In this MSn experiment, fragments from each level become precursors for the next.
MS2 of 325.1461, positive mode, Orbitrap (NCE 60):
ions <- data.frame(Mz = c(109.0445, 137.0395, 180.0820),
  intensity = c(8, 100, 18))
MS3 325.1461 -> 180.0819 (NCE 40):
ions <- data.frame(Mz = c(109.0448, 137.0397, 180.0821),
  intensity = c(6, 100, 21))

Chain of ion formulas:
C18H18FN4O+ -(C8H7N3)-> C10H11FNO+
Question: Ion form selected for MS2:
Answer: [M+H]+
Question: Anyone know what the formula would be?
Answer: C18H17FN4O
Question: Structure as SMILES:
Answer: C(CNC(=O)c1cccc(C)c1F)n1cc(-c2ccccc2)nn1
